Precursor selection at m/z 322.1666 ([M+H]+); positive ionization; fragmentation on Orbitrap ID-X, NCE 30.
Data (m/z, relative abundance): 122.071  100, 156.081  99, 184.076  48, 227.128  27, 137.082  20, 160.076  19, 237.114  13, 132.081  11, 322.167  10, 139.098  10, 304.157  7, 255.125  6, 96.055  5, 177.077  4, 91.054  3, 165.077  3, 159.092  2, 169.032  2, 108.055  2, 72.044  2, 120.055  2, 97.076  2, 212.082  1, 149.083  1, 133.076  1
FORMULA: C18H19N5O
SMILES: O=C(NCCNc1ncccn1)C(c1ccccc1)n1cccc1
